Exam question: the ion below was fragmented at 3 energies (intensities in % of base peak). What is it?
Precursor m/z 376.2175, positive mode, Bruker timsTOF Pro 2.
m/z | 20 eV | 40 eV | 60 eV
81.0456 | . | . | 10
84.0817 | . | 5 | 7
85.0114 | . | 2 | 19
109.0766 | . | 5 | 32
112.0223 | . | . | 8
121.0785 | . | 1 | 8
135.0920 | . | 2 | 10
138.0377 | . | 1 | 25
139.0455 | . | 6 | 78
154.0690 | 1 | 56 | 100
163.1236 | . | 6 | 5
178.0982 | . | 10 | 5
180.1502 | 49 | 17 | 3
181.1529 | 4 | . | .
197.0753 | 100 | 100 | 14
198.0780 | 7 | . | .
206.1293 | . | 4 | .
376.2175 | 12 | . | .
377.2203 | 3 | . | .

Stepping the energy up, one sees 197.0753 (C9H13N2OS+) lose its lead to 154.0690 (C8H12NS+).
- Adduct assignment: [M+H]+
- Assign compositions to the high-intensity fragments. 197.0753 C9H13N2OS+, 180.1502 C10H18N3+, 154.0690 C8H12NS+, 139.0455 C7H9NS+, 138.0377 C7H8NS+, 109.0766 C6H9N2+
- From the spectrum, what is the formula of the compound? C19H29N5OS
- Output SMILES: CCn1cc(C2CCN(C(=O)NCCc3csc(C(C)C)n3)CC2)cn1
